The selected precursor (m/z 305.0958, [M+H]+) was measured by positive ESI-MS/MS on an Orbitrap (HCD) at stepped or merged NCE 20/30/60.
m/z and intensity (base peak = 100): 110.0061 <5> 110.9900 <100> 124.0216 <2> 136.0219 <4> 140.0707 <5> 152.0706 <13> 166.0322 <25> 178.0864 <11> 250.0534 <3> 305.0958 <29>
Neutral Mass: 304.0882
Precursor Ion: C15H17N2O3S+
Fragments: 166.0322 C8H8NOS+, 152.0706 C8H10NO2+, 110.9900 C5H3OS+
Formula: C15H16N2O3S
Rdbe: 9
Groups: amide, pyridine, thiophene
Smiles: Cc1cc(OC2CN(C(=O)c3cccs3)C2)cc(=O)n1C
